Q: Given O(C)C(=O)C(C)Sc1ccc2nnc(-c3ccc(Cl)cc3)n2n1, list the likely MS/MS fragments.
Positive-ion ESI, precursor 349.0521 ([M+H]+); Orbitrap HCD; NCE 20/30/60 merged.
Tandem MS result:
<p m="58.9947" h="50"/> [C2H3S+]; <p m="59.0488" h="3"/> [C3H7O+]; <p m="60.0025" h="3"/> [C2H4S+]; <p m="91.0208" h="100"/> [C3H7OS+]; <p m="119.0158" h="34"/> [C4H7O2S+]; <p m="231.0430" h="18"/> [C11H8ClN4+]; <p m="289.0309" h="33"/> [C13H10ClN4S+]; <p m="349.0514" h="65"/> [C15H14ClN4O2S+]
